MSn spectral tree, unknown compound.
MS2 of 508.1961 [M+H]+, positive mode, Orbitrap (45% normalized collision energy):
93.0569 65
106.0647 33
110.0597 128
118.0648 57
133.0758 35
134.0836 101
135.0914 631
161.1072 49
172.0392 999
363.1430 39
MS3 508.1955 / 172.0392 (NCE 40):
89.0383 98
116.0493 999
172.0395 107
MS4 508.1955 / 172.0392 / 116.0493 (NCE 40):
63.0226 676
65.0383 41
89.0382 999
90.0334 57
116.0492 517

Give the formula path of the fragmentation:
C27H25F3N5O2+, minus C17H19F3N4 gives C10H6NO2+, minus C2O2 gives C8H6N+
formula: C27H24F3N5O2
smiles: O=C(Nc1cc(C(F)(F)F)ccc1N1CCN(Cc2ccccn2)CC1)c1ccc(-c2ccncc2)o1
name: SPHINX31
